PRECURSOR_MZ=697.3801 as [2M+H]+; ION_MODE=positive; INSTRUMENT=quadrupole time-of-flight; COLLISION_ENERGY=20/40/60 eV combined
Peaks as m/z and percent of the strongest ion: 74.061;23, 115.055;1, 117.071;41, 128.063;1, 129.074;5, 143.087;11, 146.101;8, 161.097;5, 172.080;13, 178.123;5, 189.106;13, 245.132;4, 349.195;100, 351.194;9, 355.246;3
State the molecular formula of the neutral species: C19H28N2O2S. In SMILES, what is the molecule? N(C(=O)NC1CCC(SCC)C1)C1CCOC(c2ccccc2)C1.
